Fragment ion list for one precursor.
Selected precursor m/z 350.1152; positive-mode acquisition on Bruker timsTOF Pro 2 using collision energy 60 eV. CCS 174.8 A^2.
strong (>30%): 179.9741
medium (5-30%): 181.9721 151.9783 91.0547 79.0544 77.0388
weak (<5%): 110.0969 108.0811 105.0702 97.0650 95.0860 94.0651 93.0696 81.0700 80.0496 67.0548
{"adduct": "[M+H]+", "formula": "C14H18F3N3O2S", "smiles": "NCC1CN(C(=O)c2csc(C(F)(F)F)n2)CC12CCOCC2"}
